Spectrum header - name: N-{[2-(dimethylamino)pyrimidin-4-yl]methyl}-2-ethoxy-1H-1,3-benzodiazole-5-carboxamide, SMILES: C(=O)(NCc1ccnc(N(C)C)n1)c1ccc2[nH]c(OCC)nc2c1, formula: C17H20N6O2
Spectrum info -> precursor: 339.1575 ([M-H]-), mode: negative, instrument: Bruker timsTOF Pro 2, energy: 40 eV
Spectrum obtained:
peakList <- data.frame(mass = c(131.025, 132.033, 133.041, 146.036, 160.028, 267.074, 293.117, 295.095, 310.119, 311.126),
  ab = c(5, 37, 43, 3, 5, 3, 4, 38, 48, 100))
Collision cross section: 260.4
